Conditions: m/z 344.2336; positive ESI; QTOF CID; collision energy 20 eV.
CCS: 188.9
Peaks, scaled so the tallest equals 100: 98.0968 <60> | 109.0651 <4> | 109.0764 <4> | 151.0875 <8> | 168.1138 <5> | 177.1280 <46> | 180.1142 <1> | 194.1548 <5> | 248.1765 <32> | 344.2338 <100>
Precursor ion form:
[M+H]+
Formula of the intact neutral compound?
C20H29N3O2
Can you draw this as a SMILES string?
CCc1ccc(C2CC(C)CCN2C(=O)CCc2cn(C)nc2C)o1
